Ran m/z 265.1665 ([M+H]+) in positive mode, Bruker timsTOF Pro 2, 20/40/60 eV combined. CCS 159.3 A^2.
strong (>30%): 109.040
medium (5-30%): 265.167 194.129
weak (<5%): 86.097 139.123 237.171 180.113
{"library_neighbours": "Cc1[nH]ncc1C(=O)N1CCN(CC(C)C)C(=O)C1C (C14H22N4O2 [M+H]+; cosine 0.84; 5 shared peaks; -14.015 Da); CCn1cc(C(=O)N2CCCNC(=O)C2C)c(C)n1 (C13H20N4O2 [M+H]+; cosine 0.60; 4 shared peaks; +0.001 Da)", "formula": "C13H20N4O2", "fragments": "194.129 C10H16N3O+, 109.040 C5H5N2O+, 86.097 C5H12N+", "smiles": "C1(C)C(=O)N(C)C(C)C(C)N1C(=O)c1ccn(C)n1"}
